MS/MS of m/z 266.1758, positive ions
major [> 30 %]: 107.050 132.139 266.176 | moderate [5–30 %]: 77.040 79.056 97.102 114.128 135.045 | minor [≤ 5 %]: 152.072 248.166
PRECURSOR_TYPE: [M+H]+
Give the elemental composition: C15H23NO3
Which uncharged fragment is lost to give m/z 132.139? C8H6O2
Candidate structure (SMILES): CC(C)(C)CC(CO)NC(=O)Cc1ccccc1O
Instrument: Bruker timsTOF Pro 2
Energy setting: 20/40/60 eV combined
